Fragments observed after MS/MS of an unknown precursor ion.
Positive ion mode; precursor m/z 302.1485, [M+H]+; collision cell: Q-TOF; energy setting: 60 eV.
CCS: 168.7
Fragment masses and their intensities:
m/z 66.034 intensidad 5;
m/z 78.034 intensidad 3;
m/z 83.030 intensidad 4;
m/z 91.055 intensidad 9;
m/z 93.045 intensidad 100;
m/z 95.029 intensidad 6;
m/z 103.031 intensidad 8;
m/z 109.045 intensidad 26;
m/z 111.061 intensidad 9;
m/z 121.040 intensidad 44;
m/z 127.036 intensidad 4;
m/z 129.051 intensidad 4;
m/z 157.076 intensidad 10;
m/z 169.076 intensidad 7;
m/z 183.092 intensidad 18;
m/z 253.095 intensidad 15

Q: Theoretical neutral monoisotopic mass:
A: 301.1402
Q: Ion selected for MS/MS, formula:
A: C14H19F3N3O+
Q: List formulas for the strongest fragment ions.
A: 121.040 C6H5N2O+, 109.045 C7H6F+, 93.045 C5H5N2+
Q: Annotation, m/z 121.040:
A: C6H5N2O+
Q: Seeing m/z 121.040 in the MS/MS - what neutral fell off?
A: C8H14F3N
Q: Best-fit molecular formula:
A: C14H18F3N3O
Q: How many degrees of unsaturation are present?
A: 6
Q: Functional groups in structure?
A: amide, aniline nitrogen, pyridine, trifluoromethyl
Q: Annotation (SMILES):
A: c1ccnc(NC2CCCC(C(F)(F)F)C2)c1C(=O)NC
